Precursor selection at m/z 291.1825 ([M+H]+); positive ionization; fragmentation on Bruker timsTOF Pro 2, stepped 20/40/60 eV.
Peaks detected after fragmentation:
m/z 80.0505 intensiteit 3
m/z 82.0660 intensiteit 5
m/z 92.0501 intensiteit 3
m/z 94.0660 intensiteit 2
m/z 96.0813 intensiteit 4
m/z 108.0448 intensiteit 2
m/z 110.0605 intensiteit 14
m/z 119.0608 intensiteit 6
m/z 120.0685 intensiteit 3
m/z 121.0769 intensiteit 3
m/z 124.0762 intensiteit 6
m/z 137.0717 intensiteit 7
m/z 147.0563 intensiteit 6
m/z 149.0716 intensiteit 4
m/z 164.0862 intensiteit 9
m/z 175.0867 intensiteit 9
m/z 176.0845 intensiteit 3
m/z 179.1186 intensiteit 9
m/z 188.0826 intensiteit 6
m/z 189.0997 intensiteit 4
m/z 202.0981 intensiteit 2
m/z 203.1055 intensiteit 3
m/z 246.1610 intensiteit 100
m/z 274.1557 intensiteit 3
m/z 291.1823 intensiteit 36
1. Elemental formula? C15H22N4O2
2. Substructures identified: amide; pyrimidine
3. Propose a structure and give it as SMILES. CCC(NC(=O)c1cnc(C2CC2)nc1)(C(N)=O)C(C)C
